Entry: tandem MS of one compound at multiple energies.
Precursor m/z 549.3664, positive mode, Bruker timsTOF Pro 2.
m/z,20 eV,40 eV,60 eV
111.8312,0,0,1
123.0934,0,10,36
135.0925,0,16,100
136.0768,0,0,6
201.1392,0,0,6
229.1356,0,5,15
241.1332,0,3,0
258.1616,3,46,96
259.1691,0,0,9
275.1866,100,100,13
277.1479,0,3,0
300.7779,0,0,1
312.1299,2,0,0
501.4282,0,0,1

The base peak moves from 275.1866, C15H23N4O+, at the lowest energy to 135.0925, C8H11N2+, at the highest.
1. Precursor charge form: [2M+H]+
2. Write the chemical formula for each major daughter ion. 275.1866 C15H23N4O+; 258.1616 C15H20N3O+; 229.1356 C14H17N2O+; 135.0925 C8H11N2+; 123.0934 C7H11N2+
3. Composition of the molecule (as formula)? C15H22N4O
4. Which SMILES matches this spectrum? Cn1nc(C2CC2)cc1CNC(=O)C1CC(N)C2CC12
